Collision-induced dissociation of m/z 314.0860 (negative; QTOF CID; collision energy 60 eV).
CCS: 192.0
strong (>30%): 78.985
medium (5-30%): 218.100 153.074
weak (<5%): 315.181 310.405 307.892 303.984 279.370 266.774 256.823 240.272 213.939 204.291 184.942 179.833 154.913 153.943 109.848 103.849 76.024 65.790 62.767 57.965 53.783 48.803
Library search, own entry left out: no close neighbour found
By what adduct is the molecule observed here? [M-H]-
Possible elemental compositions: C17H17NO3S (+1.1 ppm), C10H23ClN3O2PS (-1.4 ppm), C14H16ClF2N3O (-5.5 ppm), C17H14FNO4 (+8.2 ppm), C13H13N7OS (+9.7 ppm); 49 CHNOPSFCl formulas within 10 ppm
What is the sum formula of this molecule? C17H17NO3S
Main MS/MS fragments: 78.985 CH3O2S-
Please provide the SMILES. O=C(NC1CCS(=O)(=O)C1)c1ccc(-c2ccccc2)cc1
Identity: N-(1,1-dioxo-1lambda6-thiolan-3-yl)-[1,1'-biphenyl]-4-carboxamide
